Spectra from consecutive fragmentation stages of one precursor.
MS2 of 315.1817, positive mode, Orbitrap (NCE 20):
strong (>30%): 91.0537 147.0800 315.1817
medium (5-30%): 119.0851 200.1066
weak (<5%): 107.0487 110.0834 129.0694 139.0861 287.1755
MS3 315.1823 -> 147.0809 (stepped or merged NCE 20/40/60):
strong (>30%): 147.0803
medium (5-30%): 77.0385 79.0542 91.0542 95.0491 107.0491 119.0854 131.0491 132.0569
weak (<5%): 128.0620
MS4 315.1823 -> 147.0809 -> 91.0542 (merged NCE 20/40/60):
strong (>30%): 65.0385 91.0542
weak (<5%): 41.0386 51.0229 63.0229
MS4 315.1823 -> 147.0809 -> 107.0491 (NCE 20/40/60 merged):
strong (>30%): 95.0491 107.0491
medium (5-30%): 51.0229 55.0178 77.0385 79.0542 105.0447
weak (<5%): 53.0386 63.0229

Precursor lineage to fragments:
C17H23N4O2+ -(C7H12N4O)-> C10H11O+ -(C3H4O)-> C7H7+
C17H23N4O2+ -(C7H12N4O)-> C10H11O+ -(C3H4)-> C7H7O+
{"adduct": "[M+H]+", "formula": "C17H22N4O2", "smiles": "c1ccc(OC2CC2)c(Cn2cc(CN3CCOCC3)nn2)c1"}
